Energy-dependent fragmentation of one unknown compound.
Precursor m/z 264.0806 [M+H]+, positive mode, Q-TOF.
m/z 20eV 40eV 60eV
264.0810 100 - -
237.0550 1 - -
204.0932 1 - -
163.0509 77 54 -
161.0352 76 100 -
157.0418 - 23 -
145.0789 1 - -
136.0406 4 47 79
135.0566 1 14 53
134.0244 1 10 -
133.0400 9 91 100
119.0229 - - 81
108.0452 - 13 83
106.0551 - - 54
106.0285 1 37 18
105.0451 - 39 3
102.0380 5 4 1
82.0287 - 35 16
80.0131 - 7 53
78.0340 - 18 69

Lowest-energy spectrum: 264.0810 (C12H14N3O2S+) on top. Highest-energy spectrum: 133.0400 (C7H5N2O+) on top.
{"fragments": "163.0509 C8H7N2O2+, 161.0352 C8H5N2O2+, 135.0566 C7H7N2O+, 133.0400 C7H5N2O+, 119.0229 C6H3N2O+, 105.0451 C6H5N2+, 82.0287 C4H4NO+, 78.0340 C5H4N+", "formula": "C12H13N3O2S", "smiles": "Cc1noc2ncc(C(=O)N3CCSCC3)cc12", "name": "4-{3-methyl-[1,2]oxazolo[5,4-b]pyridine-5-carbonyl}thiomorpholine"}
